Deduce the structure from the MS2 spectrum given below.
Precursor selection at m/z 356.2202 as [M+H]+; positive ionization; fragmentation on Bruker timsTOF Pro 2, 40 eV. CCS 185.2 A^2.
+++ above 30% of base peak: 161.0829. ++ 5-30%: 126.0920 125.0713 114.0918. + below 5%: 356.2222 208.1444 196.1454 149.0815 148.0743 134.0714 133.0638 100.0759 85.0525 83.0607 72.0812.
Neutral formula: C18H25N7O. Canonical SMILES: CCN1CCOC(CNc2ccnc3c2cnn3C)C1c1ccnn1C.
